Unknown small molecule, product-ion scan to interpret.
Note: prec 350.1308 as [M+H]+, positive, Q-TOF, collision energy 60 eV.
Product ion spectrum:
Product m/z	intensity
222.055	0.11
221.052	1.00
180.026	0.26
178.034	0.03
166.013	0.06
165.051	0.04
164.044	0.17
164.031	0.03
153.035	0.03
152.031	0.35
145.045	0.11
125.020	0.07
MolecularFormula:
C17H17F2N3O3
Structure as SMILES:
Cn1cc(C(=O)N2CCC(C(=O)O)CC2)c(-c2ccc(F)cc2F)n1
